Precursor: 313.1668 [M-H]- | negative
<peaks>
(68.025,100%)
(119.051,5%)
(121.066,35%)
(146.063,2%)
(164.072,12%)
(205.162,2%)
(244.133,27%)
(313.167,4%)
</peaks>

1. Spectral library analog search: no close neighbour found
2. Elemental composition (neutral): C17H22N4O2
3. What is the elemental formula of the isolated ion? C17H21N4O2-
4. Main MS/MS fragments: 244.133 C15H18NO2-; 164.072 C9H10NO2-; 121.066 C8H9O-; 119.051 C8H7O-; 68.025 C2H2N3-
5. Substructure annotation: amide; phenol; benzene ring; piperidine
6. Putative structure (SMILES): CCc1ccc(C(=O)N2CCC(Cn3cncn3)CC2)c(O)c1
7. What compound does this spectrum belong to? 5-ethyl-2-{4-[(1H-1,2,4-triazol-1-yl)methyl]piperidine-1-carbonyl}phenol
8. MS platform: Bruker timsTOF Pro 2
9. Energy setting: 40 eV
10. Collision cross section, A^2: 199.0
